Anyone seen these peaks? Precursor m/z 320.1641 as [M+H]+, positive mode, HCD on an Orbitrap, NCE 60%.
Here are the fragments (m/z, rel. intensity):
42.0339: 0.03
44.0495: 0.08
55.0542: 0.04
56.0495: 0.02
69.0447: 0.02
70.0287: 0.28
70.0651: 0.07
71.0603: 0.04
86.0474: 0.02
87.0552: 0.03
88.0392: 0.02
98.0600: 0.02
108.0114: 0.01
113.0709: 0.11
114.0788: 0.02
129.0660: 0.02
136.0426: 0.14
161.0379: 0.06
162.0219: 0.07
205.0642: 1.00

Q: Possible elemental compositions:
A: C13H25N3O4S (+0.8 ppm), C13H22F5NO2 (-0.8 ppm), C12H23FN5O2P (-1.6 ppm), C14H18FN7O (+3.6 ppm), C10H23F2N3O6 (+4.2 ppm); 15 CHNOPSFCl formulas within 5 ppm
Q: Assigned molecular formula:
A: C13H25N3O4S
Q: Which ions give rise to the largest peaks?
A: 205.0642 C7H13N2O3S+; 136.0426 C4H10NO2S+; 113.0709 C5H9N2O+; 70.0287 C3H4NO+; 44.0495 C2H6N+
Q: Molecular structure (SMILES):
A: C(=O)(NCCN1CCOCC1(C)C)N1CCS(=O)(=O)CC1
